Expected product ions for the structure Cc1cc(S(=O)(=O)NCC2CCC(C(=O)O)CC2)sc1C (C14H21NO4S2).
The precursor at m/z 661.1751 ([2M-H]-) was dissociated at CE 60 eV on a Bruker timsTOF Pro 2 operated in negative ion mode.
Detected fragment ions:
Mz 77.964 Int 3
Mz 139.076 Int 4
Mz 156.103 Int 13
Mz 190.001 Int 100
Mz 202.055 Int 5
Mz 220.065 Int 5
Mz 330.084 Int 46
CCS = 245.5
